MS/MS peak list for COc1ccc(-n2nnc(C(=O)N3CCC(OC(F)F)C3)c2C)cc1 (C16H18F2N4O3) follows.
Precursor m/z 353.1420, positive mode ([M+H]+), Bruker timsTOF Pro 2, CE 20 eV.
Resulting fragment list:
STRONG (30-100%): 116.0513 [C5H7FNO+]	164.0524 [C6H8F2NO2+]	188.0713	216.0773
MEDIUM (5-30%): 162.0920	190.0867	257.1294	282.1179	285.1353	325.1364	353.1430 [C16H19F2N4O3+]
Collision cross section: 181.8
